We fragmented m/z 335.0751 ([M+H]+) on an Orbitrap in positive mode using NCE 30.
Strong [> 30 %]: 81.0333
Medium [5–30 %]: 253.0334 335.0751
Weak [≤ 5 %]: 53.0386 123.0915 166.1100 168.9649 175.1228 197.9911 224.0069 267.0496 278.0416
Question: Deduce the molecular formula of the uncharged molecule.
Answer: C16H19BrN2O
Question: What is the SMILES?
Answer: Brc1ccccc1CN1CCN(Cc2ccco2)CC1
